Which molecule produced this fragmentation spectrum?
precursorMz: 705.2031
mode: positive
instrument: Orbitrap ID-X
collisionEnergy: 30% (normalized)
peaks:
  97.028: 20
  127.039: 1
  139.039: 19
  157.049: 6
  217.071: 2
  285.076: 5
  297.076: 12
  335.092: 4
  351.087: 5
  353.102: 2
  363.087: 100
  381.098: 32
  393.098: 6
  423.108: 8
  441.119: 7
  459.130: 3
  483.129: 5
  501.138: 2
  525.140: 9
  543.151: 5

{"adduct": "[M+H]+", "neutral_mass": "704.1952", "precursor_ion": "C33H37O17+", "fragments": "525.140 C27H25O11+, 441.119 C23H21O9+, 423.108 C23H19O8+, 381.098 C21H17O7+, 363.087 C21H15O6+, 297.076 C17H13O5+, 139.039 C7H7O3+, 97.028 C5H5O2+", "neutral_losses": "C6H12O6 (a hexose) to 525.140", "formula": "C33H36O17", "rdbe": "16", "class": "Phenylpropanoids and polyketides > Flavonoids > Flavonoid glycosides", "groups": "ester, phenol, alcohol, methoxy, glycoside, benzene ring", "smiles": "c1(-c2cc(=O)c3c(OC)c(C4OCC(OC(C)=O)C(OC(C)=O)C4OC(C)=O)c(O)cc3o2)ccc(OC2OC(CO)C(O)C(O)C2O)cc1"}
